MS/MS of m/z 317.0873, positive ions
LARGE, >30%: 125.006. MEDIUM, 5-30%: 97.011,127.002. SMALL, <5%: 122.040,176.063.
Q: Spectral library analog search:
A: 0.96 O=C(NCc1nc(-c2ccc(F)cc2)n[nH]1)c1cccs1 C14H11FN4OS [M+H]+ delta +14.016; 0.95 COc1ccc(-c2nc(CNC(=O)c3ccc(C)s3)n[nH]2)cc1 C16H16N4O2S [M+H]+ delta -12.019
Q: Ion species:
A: [M+H]+
Q: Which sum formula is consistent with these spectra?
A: C15H13FN4OS
Q: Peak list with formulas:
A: 125.006 C6H5OS+, 97.011 C5H5S+
Q: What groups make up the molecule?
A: amide; benzene ring; thiophene; aryl fluoride
Q: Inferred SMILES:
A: Cc1ccsc1C(=O)NCc1nc(-c2ccc(F)cc2)n[nH]1
Q: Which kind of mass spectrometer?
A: Bruker timsTOF Pro 2
Q: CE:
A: 40 eV
Q: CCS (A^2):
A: 173.6
